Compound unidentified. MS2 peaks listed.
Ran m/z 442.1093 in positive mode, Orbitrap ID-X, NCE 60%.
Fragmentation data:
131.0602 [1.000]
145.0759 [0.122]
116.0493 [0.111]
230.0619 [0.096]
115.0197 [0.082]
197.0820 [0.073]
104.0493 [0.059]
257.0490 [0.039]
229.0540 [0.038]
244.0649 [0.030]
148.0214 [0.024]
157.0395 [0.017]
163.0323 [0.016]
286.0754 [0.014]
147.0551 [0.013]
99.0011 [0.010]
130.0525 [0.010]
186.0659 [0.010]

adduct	[M+H]+
formula	C21H20ClN5O2S
rdbe	14
groups	amide, benzene ring, aryl chloride
smiles	Cc1cc(C)c(OCC(=O)NCc2ccc(-c3nn4c(C)nnc4s3)cc2)c(Cl)c1
